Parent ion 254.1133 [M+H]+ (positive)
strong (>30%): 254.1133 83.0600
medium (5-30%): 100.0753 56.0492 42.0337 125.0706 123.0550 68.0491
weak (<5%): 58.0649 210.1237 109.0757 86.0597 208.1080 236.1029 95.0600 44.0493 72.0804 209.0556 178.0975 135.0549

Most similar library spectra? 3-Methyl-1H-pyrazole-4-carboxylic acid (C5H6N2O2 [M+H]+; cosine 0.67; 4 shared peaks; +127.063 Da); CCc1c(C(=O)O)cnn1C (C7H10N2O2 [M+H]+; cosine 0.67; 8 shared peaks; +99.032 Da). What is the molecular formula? C11H15N3O4. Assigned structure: CCN1C(=O)COC(C(=O)O)C1c1ccnn1C. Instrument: Orbitrap ID-X. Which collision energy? stepped or merged NCE 15/20/45/60.
